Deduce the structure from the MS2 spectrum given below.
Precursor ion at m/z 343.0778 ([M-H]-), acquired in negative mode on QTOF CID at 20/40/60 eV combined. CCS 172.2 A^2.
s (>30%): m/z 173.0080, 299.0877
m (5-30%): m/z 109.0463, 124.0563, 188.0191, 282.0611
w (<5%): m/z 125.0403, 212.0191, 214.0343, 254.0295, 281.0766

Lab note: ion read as [M-H]-, so M = 343.0778 + 1.0073 = 344.0851 Da.
Of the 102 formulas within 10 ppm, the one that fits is C14H17FN2O5S (+2.5 ppm, RDBE 7).
Observed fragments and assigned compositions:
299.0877 C13H16FN2O3S-, loss of carbon dioxide (CO2)
282.0611 C13H13FNO3S-, loss of CH3NO2
188.0191 C7H7FNO2S-, loss of C7H9NO3
173.0080 C7H6FO2S-, loss of C7H10N2O3
109.0463 C7H6F-, loss of C7H10N2O5S
Parts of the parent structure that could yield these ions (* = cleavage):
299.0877 *c1cc(S(=O)(=O)NCC2(CC(N)=O)CC2)cc(C)c1F
188.0191 *NS(=O)(=O)c1cc(*)c(F)c(C)c1
173.0080 *c1cc(S(*)(=O)=O)cc(C)c1F
109.0463 *c1cc(*)c(F)c(C)c1
Formula C14H17FN2O5S - structure Cc1cc(S(=O)(=O)NCC2(CC(N)=O)CC2)cc(C(=O)O)c1F.
